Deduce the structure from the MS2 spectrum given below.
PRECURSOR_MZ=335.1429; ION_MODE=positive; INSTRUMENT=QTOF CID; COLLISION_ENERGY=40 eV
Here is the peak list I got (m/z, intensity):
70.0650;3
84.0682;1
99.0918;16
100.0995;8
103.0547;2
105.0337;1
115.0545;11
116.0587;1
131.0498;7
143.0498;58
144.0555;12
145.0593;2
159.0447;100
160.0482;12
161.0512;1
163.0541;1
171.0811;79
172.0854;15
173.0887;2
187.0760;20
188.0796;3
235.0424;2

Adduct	[M+H]+
Formula	C17H22N2O3S
Smiles	CCOc1ccc(S(=O)(=O)N2CCN(C)CC2)c2ccccc12
